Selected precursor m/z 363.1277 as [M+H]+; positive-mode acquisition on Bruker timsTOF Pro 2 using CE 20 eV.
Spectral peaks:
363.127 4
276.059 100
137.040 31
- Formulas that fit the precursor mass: C19H20ClFN2O2 (+1.9 ppm), C15H22O10 (-2.4 ppm), C12H19FN6O4S (+8.8 ppm), C24H20ClF (-9.2 ppm); 106 CHNOPSFCl formulas within 10 ppm
- From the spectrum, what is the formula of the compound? C19H20ClFN2O2
- For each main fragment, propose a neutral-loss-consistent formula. 276.059 C15H12ClFNO+, 137.040 C8H6FO+
- Sum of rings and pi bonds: 10
- Which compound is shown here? N-{3-chloro-4-[(morpholin-4-yl)methyl]phenyl}-4-fluoro-3-methylbenzamide
- Please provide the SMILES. c1(CN2CCOCC2)ccc(NC(=O)c2ccc(F)c(C)c2)cc1Cl
